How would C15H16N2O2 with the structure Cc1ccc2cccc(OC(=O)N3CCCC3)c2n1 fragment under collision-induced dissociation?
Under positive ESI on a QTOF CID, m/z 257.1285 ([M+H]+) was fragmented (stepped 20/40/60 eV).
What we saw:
[
98.061 100
115.055 8
142.066 8
186.056 59
257.129 29
]
